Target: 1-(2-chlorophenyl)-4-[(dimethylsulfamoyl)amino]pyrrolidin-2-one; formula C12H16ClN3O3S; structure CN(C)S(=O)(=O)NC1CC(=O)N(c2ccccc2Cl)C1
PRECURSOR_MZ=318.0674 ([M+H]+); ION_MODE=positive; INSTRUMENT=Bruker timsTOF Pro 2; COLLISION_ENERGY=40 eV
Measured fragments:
MINOR (0-5%)	159.068,111.000,117.058,182.037
MODERATE (5-30%)	138.011,130.066,166.043,140.027,131.074,273.011,152.027,108.012
MAJOR (30-100%)	194.038
